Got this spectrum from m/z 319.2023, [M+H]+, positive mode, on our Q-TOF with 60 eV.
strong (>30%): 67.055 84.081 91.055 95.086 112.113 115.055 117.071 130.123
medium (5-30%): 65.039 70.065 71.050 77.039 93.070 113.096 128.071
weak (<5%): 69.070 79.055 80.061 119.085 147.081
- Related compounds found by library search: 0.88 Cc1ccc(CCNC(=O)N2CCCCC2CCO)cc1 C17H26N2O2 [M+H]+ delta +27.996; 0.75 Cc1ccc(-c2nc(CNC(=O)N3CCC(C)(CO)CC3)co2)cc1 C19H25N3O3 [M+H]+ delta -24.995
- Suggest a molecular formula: C18H26N2O3
- What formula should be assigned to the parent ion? C18H27N2O3+
- Write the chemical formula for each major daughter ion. 130.123 C7H16NO+, 117.071 C9H9+, 115.055 C9H7+, 112.113 C7H14N+, 95.086 C7H11+, 91.055 C7H7+, 84.081 C5H10N+, 67.055 C5H7+
- Anything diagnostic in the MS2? 91.055 = benzyl/tropylium, 84.081 = tetrahydropyridinium (piperidine type), 77.039 = phenyl
- Determine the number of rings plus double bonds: 7
- Proposed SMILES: C1(CCO)CCCCN1C(=O)NCc1cccc2c1CCOC2
